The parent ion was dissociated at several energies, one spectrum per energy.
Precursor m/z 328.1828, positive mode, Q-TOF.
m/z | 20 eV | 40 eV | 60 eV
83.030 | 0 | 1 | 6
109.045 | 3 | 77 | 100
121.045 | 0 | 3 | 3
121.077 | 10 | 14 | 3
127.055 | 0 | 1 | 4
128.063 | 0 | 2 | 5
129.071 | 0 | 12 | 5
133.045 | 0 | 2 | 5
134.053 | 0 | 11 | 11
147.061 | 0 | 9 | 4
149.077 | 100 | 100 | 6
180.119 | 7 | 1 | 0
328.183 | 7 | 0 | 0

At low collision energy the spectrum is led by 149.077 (C10H10F+); at high energy, 109.045 (C7H6F+) takes over.
How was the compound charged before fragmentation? [M+H]+. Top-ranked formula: C19H22FN3O. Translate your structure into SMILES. Fc1ccc(C(C2CC2)N(C)C(=O)C2CCCc3[nH]ncc32)cc1.
